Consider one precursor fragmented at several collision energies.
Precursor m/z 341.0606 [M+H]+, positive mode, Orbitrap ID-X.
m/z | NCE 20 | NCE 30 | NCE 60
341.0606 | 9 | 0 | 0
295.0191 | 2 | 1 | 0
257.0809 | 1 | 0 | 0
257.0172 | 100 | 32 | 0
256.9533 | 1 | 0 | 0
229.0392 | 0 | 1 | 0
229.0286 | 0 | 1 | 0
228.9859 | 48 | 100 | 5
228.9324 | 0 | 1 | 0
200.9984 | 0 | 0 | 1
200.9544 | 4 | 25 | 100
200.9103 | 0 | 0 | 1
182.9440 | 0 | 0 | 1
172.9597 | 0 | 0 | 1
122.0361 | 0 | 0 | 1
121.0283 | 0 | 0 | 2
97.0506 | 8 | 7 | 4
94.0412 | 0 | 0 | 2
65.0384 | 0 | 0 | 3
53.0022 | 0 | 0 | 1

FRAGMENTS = 257.0172 C11H14BrO2+, 228.9859 C9H10BrO2+
FORMULA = C13H17BrN4O2
SMILES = CCOc1cc(CNc2ncn[nH]2)cc(Br)c1OCC
